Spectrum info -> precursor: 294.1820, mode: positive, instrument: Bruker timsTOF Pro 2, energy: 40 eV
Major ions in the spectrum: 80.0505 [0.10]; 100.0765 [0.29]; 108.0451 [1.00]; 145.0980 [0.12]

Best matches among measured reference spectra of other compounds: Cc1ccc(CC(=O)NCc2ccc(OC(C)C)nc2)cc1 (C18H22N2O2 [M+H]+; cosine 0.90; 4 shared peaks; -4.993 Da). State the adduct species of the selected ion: [M+H]+. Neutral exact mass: 293.1739. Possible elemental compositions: C12H24FN3O4 (-1.2 ppm), C15H23N3O3 (+2.7 ppm), C13H20FN7 (-5.8 ppm); 14 CHNOPSFCl formulas within 10 ppm. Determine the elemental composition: C15H23N3O3. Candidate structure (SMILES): C1C(C(=O)NCc2ccc(OC(C)C)nc2)OCCN1C.
